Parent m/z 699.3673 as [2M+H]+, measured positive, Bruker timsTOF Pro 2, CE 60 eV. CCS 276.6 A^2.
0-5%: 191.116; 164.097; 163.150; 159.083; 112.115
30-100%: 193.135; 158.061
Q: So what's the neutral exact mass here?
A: 349.1790
Q: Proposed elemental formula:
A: C21H23N3O2
Q: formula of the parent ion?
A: C42H47N6O4+
Q: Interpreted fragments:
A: 193.135 C11H17N2O+, 158.061 C10H8NO+
Q: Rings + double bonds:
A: 12
Q: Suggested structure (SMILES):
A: COc1ccccc1N1CCN(C(=O)c2c(C)[nH]c3ccccc23)CC1
